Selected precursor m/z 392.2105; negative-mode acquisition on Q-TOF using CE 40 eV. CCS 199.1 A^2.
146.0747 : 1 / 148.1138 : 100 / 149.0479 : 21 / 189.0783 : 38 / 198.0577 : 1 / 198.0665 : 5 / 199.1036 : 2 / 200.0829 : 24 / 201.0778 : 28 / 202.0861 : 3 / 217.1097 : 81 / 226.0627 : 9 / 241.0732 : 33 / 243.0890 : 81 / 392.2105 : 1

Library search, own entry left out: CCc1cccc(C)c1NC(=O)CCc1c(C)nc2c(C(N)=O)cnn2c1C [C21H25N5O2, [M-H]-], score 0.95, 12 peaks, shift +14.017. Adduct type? [M-H]-. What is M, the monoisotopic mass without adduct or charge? 393.2165. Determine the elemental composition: C22H27N5O2. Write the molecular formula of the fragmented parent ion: C22H26N5O2-. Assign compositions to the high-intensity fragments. 243.0890 C12H11N4O2-; 241.0732 C12H9N4O2-; 226.0627 C12H8N3O2-; 217.1097 C11H13N4O-; 201.0778 C10H9N4O-; 200.0829 C11H10N3O-; 189.0783 C9H9N4O-; 148.1138 C10H14N-. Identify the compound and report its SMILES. CCc1cccc(CC)c1NC(=O)CCc1c(C)nc2c(C(N)=O)cnn2c1C.
